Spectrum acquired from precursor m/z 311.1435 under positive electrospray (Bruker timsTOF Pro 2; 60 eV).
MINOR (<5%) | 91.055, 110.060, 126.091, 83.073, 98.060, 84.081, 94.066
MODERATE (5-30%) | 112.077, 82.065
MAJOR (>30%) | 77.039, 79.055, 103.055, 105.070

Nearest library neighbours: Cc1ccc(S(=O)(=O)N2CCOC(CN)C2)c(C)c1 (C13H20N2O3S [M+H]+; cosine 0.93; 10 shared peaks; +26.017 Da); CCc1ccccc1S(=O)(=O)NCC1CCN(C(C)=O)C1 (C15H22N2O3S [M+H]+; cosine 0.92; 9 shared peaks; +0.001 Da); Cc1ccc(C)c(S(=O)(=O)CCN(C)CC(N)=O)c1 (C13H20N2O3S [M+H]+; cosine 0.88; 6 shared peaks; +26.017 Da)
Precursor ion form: [M+H]+
Which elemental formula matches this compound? C15H22N2O3S
What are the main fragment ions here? 112.077 C6H10NO+; 105.070 C8H9+; 103.055 C8H7+; 79.055 C6H7+; 77.039 C6H5+
Elucidated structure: O=S(=O)(NCC1CCN(C)C(=O)C1)c1ccccc1CC
